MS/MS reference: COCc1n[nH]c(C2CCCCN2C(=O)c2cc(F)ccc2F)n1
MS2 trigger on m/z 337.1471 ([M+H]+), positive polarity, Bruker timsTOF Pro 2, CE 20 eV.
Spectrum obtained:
{84.0821, 9}
{136.0904, 4}
{141.0154, 13}
{148.0879, 18}
{164.1065, 3}
{210.0732, 4}
{224.0892, 18}
{254.0742, 3}
{277.1159, 13}
{305.1214, 48}
{337.1478, 100}
Ion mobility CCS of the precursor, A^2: 177.0
